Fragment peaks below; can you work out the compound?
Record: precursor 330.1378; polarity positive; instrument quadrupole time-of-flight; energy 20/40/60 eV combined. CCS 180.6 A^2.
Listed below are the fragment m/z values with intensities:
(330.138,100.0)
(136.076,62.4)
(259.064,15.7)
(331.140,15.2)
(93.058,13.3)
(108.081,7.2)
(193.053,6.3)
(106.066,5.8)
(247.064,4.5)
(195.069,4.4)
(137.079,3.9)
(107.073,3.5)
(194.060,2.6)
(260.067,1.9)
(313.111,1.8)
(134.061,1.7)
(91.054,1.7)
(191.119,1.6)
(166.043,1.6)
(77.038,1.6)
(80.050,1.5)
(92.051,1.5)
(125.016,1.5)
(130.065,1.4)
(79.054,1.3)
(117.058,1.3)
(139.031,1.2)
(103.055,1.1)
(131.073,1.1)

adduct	[M+H]+
formula	C18H20ClN3O
smiles	c1(Cl)ccc(C2CN(C(=O)c3cncc(CC)c3)CCN2)cc1
